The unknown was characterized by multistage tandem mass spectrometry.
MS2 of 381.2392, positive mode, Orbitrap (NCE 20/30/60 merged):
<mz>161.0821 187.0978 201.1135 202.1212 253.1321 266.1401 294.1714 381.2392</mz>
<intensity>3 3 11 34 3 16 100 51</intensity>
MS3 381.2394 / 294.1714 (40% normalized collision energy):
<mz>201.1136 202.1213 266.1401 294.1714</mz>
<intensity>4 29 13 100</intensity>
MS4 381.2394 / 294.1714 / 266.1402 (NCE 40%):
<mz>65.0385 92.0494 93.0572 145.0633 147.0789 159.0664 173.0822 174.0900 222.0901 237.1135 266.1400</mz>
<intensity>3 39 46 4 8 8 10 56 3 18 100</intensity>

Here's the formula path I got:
C21H29N6O+, minus C4H9NO gives C17H20N5+, minus C2H4 gives C15H16N5+
1. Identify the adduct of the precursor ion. [M+H]+
2. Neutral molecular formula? C21H28N6O
3. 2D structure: Cc1c(C)n(Cc2ccncc2)c2ncnc(NCCCN3CCOCC3)c12
